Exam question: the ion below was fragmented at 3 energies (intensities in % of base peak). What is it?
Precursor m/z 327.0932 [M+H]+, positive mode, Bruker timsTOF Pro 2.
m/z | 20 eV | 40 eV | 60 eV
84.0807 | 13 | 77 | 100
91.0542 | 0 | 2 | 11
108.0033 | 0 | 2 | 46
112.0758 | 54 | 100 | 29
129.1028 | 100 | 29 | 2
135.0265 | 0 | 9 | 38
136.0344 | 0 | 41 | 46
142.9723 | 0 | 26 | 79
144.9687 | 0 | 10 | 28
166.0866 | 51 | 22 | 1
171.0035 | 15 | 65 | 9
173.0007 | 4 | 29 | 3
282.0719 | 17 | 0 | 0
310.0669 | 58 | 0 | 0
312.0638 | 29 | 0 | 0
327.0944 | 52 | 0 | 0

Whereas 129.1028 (C6H13N2O+) is the most intense fragment under gentle conditions, 84.0807 (C5H10N+) prevails under harsh ones.
fragments: 310.0669 C15H17ClNO2S+; 282.0719 C14H17ClNOS+; 171.0035 C8H8ClS+; 166.0866 C9H12NO2+; 142.9723 C6H4ClS+; 136.0344 C8H8S+; 135.0265 C8H7S+; 129.1028 C6H13N2O+
formula: C15H19ClN2O2S
smiles: C(N)(=O)C1CCCN(C(=O)C(C)Sc2cccc(Cl)c2)C1
